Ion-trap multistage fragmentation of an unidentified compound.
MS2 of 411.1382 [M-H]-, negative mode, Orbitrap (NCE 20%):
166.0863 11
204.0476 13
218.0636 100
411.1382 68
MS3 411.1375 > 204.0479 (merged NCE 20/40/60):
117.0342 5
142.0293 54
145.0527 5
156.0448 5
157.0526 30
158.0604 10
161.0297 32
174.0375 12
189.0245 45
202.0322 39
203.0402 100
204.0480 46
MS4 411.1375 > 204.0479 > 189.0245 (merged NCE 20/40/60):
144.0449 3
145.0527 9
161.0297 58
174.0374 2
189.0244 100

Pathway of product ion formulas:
C22H23N2O4S- -(C11H13NO3)-> C11H10NOS- -(CH3)-> C10H7NOS-
Formula: C22H24N2O4S
Smiles: CCOC(=O)c1c(C)[nH]c(C(=O)CSc2cc(C)c3ccc(OC)cc3n2)c1C
